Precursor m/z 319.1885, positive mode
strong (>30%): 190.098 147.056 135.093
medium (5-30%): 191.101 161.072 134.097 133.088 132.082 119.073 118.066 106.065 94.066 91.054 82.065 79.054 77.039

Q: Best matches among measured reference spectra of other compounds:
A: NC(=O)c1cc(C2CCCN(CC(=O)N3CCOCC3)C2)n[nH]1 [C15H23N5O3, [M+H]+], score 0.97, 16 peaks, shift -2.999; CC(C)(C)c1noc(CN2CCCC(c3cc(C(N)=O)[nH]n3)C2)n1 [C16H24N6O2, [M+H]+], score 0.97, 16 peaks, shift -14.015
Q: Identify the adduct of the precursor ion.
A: [M+H]+
Q: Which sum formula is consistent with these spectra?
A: C15H22N6O2
Q: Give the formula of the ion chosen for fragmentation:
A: C15H23N6O2+
Q: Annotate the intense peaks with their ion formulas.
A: 190.098 C10H12N3O+; 147.056 C8H7N2O+; 135.093 C8H11N2+; 118.066 C8H8N+; 77.039 C6H5+
Q: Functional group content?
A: amide; tertiary amine; piperidine; pyrazole
Q: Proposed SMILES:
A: CC(C)c1noc(CN2CCCC(c3cc(C(N)=O)[nH]n3)C2)n1
Q: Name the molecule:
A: 3-(1-{[3-(propan-2-yl)-1,2,4-oxadiazol-5-yl]methyl}piperidin-3-yl)-1H-pyrazole-5-carboxamide
Q: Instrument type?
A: Bruker timsTOF Pro 2
Q: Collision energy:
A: 60 eV
Q: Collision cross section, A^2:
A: 180.3
